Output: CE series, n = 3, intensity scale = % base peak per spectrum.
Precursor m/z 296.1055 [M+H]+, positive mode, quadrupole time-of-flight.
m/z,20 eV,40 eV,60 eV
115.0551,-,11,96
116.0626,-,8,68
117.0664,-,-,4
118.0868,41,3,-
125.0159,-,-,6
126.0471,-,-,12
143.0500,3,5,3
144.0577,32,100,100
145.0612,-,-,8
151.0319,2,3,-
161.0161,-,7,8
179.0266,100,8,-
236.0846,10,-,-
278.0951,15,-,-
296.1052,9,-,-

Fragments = 278.0951 C15H17ClNO2+; 236.0846 C13H15ClNO+; 179.0266 C10H8ClO+; 126.0471 C10H6+; 118.0868 C5H12NO2+; 116.0626 C9H8+; 115.0551 C9H7+
Formula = C15H18ClNO3
Smiles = CCN(CCC(=O)O)C(=O)C1CC1c1ccccc1Cl
